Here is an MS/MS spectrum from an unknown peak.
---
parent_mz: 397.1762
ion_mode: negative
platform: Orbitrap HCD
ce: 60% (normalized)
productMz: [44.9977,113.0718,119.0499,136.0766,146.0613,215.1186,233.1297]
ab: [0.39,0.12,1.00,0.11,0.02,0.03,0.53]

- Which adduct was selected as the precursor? [M+HCOO]-
- Ion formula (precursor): C22H25N2O5-
- Determine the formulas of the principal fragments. 233.1297 C13H17N2O2-; 119.0499 C8H7O-; 113.0718 C5H9N2O-
- Candidate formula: C21H24N2O3
- 2D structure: CC(NC(=O)C1CCCN1C(=O)Cc1ccccc1)c1cccc(O)c1
